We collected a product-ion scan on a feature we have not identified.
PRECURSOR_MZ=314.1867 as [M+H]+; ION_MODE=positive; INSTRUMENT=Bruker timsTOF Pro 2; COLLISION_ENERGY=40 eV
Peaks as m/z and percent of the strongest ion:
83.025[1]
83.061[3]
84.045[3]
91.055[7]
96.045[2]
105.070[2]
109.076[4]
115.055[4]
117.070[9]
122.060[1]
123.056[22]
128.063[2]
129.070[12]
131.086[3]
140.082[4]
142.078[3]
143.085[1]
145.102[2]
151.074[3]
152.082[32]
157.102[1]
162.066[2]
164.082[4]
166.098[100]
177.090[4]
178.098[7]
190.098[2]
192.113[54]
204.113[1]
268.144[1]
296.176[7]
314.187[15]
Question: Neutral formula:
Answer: C18H23N3O2
Question: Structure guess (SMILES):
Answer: COc1cc(C)nc(N2CCC(c3ccccc3)C(CO)C2)n1
